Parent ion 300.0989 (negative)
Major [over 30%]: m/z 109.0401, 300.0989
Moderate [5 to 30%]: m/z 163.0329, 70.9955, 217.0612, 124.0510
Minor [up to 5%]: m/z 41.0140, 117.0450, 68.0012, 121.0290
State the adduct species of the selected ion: [M-H]-. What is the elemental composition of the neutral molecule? C15H15N3O4. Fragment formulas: 217.0612 C11H9N2O3-, 124.0510 C5H6N3O-, 41.0140 CHN2-. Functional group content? amide; benzene ring. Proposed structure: O=C(Nc1nnc(Cc2ccc3c(c2)OCCO3)o1)C1CC1. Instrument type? Orbitrap ID-X. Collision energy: NCE 20/30/60 merged.
